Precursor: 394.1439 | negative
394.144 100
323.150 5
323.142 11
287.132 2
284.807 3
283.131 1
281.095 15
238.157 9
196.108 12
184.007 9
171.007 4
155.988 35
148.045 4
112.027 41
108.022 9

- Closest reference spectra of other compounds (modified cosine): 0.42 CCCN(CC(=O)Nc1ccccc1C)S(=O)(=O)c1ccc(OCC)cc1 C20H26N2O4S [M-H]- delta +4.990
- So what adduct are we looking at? [M-H]-
- Formula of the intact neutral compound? C18H25N3O5S
- Best-matching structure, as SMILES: CCCOc1ccc(S(=O)(=O)N2CCC(C3(C)NC(=O)NC3=O)CC2)cc1
- Instrument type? Bruker timsTOF Pro 2
- Energy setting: 40 eV
- Collision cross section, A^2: 206.3
